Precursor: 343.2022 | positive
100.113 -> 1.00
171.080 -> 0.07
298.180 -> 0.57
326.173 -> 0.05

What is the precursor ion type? [M+H]+. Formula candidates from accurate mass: C20H26N2O3 (+1.7 ppm), C18H23FN6 (-5.6 ppm), C20H26F4 (-6.3 ppm); 38 CHNOPSFCl formulas within 10 ppm. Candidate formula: C20H26N2O3. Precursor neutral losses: H3N (ammonia) to 326.173; CH3NO (formamide (or NH3 + CO)) to 298.180. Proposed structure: O=C(N)C(C)(CC(C)C)NC(=O)Cc1cccc2ccc(OC)cc12. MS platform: Bruker timsTOF Pro 2. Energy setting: 20 eV. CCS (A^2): 178.0.
